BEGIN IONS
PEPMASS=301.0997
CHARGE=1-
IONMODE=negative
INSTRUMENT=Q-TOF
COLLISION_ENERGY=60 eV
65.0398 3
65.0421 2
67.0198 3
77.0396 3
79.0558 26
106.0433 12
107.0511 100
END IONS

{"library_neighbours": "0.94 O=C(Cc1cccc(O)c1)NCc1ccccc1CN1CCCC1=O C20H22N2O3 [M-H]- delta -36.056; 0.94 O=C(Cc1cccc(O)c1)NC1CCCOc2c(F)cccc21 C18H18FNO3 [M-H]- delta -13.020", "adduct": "[M-H]-", "candidate_formulas": "C16H15FN2O3 (+1.0 ppm), C10H21Cl2FN4O (-2.2 ppm), C16H18ClF3 (+6.8 ppm), C8H20ClFN6OS (-7.3 ppm); 51 CHNOPSFCl formulas within 10 ppm", "formula": "C16H15FN2O3", "fragments": "79.0558 C6H7-; 65.0398 C5H5-", "smiles": "CNC(=O)c1cc(NC(=O)Cc2cccc(O)c2)ccc1F"}
